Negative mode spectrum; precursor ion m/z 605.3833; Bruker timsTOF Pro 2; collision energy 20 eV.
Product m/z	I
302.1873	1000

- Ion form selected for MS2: [2M-H]-
- Neutral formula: C17H25N3O2
- Precursor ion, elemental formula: C34H49N6O4-
- Total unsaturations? 7
